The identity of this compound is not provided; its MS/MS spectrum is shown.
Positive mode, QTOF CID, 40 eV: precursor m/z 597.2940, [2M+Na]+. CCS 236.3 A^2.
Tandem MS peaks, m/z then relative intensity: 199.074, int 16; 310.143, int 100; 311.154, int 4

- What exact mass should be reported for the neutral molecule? 287.1521
- What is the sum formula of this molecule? C17H21NO3
- Suggested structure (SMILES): O=C(Cc1cccc(C2CC2)c1)NC1(C(=O)O)CCCC1
